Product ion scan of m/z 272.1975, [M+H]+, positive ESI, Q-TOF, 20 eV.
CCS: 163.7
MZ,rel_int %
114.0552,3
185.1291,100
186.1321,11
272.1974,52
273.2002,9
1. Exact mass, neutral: 271.1896
2. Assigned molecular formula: C13H25N3O3
3. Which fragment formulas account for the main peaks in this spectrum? 185.1291 C9H17N2O2+; 114.0552 C5H8NO2+
4. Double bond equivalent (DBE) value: 3
5. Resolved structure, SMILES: C1CN(C(C)C(C)NC(=O)N2CCOCC2)CCO1
